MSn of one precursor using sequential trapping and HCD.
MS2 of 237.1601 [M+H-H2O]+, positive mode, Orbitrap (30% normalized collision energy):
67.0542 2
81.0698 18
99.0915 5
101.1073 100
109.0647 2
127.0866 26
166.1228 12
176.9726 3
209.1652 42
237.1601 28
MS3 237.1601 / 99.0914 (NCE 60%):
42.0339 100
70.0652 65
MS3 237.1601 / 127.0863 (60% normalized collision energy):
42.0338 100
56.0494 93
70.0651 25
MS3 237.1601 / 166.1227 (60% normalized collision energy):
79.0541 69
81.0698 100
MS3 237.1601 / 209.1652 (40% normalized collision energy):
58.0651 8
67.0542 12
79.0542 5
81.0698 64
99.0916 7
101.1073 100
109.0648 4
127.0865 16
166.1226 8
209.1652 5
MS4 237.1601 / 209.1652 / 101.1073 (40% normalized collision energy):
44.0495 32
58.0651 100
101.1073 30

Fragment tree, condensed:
C13H21N2O2+, minus C8H10O2 gives C5H11N2+
C13H21N2O2+, minus C7H10O gives C6H11N2O+
C13H21N2O2+, minus C3H5NO gives C10H16NO+
C13H21N2O2+, minus CO gives C12H21N2O+, minus C7H8O gives C5H13N2+
formula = C13H22N2O3
smiles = CN1CCN(C(=O)CC2(C(=O)O)CCCC2)CC1
